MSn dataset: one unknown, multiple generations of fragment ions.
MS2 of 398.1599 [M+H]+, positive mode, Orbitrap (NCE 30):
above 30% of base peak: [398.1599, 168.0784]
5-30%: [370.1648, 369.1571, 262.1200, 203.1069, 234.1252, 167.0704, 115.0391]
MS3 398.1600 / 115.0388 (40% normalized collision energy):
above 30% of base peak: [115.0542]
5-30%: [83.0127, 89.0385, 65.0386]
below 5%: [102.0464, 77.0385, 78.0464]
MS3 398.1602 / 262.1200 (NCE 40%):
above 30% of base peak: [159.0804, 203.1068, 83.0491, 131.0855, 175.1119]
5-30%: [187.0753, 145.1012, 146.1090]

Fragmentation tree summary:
C22H24NO6+, minus C7H6NO2 gives C15H18O4+
Formula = C22H23NO6
Np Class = Polyketides; Cyclic polyketides; 4-pyrone derivatives
Smiles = COc1oc(C2CC(=CC(C)=Cc3ccc([N+](=O)[O-])cc3)CO2)c(C)c(=O)c1C
Name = Aureothin
Main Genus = Streptomyces
